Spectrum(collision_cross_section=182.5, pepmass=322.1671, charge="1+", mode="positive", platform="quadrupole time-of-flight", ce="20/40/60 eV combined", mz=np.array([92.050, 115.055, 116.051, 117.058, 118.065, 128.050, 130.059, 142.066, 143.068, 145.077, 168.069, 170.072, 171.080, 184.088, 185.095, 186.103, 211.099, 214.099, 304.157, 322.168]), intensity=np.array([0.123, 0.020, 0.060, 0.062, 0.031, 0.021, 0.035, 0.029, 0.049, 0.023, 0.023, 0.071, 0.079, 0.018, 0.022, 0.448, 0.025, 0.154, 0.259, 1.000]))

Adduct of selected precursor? [M+H]+
Neutral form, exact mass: 321.1590
Molecular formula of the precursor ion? C18H20N5O+
Major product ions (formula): 304.157 C18H18N5+, 214.099 C12H12N3O+, 186.103 C11H12N3+, 170.072 C10H8N3+, 92.050 C6H6N+
What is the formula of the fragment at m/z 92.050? C6H6N+
Neutral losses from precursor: H2O (water) to 304.157
State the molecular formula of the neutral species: C18H19N5O
Rings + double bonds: 12
Which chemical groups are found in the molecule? amide, pyridine, pyrazole
Q: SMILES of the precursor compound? n1cccc(C)c1NC(=O)c1cc(C2CC2)nc2c1c(C)nn2C
